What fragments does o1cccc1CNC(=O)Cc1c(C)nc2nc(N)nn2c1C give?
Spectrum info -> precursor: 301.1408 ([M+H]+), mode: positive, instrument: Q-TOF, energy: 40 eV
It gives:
177.101[100]
176.094[94]
204.088[31]
301.141[17]
221.115[15]
81.033[14]
205.085[13]
94.065[12]
